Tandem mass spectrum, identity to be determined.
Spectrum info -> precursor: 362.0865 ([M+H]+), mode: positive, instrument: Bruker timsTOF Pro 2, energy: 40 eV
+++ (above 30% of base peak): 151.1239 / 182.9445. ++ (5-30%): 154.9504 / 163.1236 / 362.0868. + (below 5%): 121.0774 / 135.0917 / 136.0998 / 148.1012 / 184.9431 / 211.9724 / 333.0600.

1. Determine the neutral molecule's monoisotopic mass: 361.0790
2. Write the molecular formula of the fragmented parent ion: C17H21BrN3O+
3. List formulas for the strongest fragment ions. 182.9445 C7H4BrO+, 163.1236 C10H15N2+, 154.9504 C6H4Br+, 151.1239 C9H15N2+
4. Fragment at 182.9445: C7H4BrO+
5. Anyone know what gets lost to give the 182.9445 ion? C10H17N3
6. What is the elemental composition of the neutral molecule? C17H20BrN3O
7. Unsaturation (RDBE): 9
8. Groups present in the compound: amide, benzene ring, imidazole, aryl bromide
9. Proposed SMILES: C1c2nc(C(C)C)n(C)c2CCN1C(=O)c1cccc(Br)c1
